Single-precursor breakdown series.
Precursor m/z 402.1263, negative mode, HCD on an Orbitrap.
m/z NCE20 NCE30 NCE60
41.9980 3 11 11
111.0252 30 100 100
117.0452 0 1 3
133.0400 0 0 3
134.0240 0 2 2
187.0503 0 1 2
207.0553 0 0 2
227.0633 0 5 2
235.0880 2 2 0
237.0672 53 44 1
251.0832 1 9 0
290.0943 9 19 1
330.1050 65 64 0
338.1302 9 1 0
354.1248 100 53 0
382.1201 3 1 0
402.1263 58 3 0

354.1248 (C22H16N3O2-) rules the low-energy spectrum, and 111.0252 (C6H4FO-) rules the high-energy one.
ADDUCT: [M-H]-
FRAGMENTS: 354.1248 C22H16N3O2-, 111.0252 C6H4FO-, 41.9980 CNO-
FORMULA: C23H18FN3O3
SMILES: CC(Oc1ccccc1F)C(=O)Nc1ccc(-c2nc(-c3ccccc3)no2)cc1
